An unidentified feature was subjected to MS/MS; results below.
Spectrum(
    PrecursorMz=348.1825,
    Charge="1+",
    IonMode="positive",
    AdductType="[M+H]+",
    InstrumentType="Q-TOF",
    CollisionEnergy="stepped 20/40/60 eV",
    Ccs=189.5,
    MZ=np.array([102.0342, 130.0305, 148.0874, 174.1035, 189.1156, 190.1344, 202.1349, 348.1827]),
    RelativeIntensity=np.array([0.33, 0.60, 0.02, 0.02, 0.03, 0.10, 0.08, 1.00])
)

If [M+H]+ is correct, the neutral compound is 348.1825 - 1.0073 = 347.1752 Da.
Mass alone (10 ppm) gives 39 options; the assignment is C20H21N5O, error +1.8 ppm, RDBE 13.
Fragment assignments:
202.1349 C12H16N3+, loss of C8H6N2O
190.1344 C11H16N3+, loss of C9H6N2O
130.0305 C8H4NO+, loss of C12H18N4
102.0342 C7H4N+, loss of C13H18N4O
Spectrum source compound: N#Cc1cccc(C(=O)N2CC(c3nc(C4CC4)n[nH]3)C(C3CC3)C2)c1, C20H21N5O.
